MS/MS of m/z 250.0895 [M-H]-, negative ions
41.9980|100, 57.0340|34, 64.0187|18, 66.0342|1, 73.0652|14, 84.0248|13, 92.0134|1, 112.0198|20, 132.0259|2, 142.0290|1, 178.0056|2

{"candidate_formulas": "C10H15F2NO4 (-0.5 ppm), C8H18ClN5S (-1.5 ppm), C10H19Cl2N3 (+4.7 ppm), C11H16F3NS (+4.9 ppm), C13H17NO2S (-4.9 ppm); 7 CHNOPSFCl formulas within 5 ppm", "formula": "C10H15F2NO4", "fragments": "84.0248 C4H3FN-; 73.0652 C4H9O-; 57.0340 C3H5O-; 41.9980 CNO-", "groups": "carboxylic acid, carbamate", "smiles": "CC(C)(C)OC(=O)NCC1C(C(=O)O)C1(F)F", "instrument": "Orbitrap ID-X", "collision_energy": "NCE 60"}
